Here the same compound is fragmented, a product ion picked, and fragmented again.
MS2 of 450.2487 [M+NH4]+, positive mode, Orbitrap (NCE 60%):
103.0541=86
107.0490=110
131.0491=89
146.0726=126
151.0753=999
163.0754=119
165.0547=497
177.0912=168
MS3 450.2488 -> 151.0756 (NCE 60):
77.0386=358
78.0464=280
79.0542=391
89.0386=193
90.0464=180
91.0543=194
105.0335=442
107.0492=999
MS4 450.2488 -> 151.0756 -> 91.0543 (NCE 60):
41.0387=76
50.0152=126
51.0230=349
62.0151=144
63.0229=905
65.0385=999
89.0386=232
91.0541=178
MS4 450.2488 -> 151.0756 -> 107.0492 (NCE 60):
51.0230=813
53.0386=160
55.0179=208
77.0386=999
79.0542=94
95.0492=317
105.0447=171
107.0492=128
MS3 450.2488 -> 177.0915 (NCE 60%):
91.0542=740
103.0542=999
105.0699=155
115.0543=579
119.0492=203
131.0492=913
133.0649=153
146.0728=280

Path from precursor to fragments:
C24H36NO7+ -(C15H25NO5)-> C9H11O2+ -(C2H4O2)-> C7H7+
C24H36NO7+ -(C15H25NO5)-> C9H11O2+ -(C2H4O)-> C7H7O+
C24H36NO7+ -(C13H23NO5)-> C11H13O2+
- Proposed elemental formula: C24H32O7
- Structural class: Lignans, neolignans and related compounds / Dibenzylbutane lignans
- Report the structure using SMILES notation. c1(OC)cc(CC(COC)C(COC)Cc2ccc(OC)c(OC)c2)cc2c1OCO2
- Compound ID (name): Niranthin
- Typical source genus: Phyllanthus
